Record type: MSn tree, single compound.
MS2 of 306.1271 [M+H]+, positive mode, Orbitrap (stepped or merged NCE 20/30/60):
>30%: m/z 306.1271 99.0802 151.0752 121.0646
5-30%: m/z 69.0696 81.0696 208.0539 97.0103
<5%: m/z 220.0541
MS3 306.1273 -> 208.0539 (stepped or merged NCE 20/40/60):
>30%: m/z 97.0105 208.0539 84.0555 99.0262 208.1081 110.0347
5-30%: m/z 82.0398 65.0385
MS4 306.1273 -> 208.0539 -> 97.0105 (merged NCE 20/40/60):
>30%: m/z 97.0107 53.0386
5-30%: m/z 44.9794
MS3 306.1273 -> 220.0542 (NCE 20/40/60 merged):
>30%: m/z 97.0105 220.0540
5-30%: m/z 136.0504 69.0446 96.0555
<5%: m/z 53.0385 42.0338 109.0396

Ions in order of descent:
C15H20N3O2S+ -(C6H10O)-> C9H10N3OS+ -(C4H5N3O)-> C5H5S+
C15H20N3O2S+ -(C5H10O)-> C10H10N3OS+
formula: C15H19N3O2S
smiles: O=C(Cc1cccs1)Nc1cnn(CC2CCOCC2)c1
